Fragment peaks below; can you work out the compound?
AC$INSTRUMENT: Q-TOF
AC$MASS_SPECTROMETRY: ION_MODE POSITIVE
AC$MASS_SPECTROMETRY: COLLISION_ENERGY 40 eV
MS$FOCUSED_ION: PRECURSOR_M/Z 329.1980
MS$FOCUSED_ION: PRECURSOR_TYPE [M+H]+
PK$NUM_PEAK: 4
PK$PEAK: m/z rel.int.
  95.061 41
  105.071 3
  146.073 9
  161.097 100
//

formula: C18H24N4O2
groups: amide; benzene ring; imidazole
smiles: CC(NC(=O)CNC(=O)c1ccc(C(C)(C)C)cc1)c1ncc[nH]1
